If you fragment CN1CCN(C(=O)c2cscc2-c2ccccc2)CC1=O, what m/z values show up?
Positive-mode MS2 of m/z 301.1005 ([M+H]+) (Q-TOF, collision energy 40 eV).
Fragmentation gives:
(115.055; 32)
(159.027; 35)
(187.022; 100)
(244.080; 7)
